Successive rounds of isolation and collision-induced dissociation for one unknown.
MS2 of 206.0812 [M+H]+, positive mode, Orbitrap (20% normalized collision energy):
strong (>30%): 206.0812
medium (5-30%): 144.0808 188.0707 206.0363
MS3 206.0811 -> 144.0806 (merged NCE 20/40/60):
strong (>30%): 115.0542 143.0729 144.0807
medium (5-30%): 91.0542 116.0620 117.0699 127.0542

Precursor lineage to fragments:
C11H12NO3+ -(CH2O3)-> C10H10N+
formula: C11H11NO3
smiles: O=C1CCCc2cc(C(=O)O)ccc2N1
